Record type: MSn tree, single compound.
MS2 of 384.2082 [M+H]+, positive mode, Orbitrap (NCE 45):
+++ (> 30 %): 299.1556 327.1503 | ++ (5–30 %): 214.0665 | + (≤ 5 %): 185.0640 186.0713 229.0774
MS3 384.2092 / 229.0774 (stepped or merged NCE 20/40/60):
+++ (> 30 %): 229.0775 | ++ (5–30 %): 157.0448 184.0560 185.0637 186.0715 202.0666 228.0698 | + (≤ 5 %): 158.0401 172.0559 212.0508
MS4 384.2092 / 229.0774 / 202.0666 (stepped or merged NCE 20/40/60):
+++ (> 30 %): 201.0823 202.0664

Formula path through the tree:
C22H27FN3O2+, minus C9H17NO gives C13H10FN2O+, minus CHN gives C12H9FNO+
{"formula": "C22H26FN3O2", "name": "Losmapimod", "smiles": "Cc1c(F)cc(C(=O)NC2CC2)cc1-c1ccc(C(=O)NCC(C)(C)C)cn1"}
